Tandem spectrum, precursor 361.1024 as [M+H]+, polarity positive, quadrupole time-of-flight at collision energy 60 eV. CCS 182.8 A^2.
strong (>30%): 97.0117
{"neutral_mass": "360.0944", "candidate_formulas": "C18H17FN2O3S (+2.0 ppm), C23H14F2O2 (-3.0 ppm), C16H14F2N6S (-4.9 ppm), C10H16ClF3N6O3 (+7.4 ppm); 125 CHNOPSFCl formulas within 10 ppm", "formula": "C18H17FN2O3S", "smiles": "O=C1CCC(=O)N1CCC(=O)N(Cc1cccs1)c1ccc(F)cc1"}
